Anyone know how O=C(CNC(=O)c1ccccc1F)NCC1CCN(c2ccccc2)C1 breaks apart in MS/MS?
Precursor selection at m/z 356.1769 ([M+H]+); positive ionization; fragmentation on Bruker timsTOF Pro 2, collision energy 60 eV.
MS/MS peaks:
{"mz": [74.016,75.023,95.030,104.050,106.066,123.024,158.097,160.112], "intensity": [0.03,0.04,0.24,0.02,0.04,1.00,0.04,0.06]}
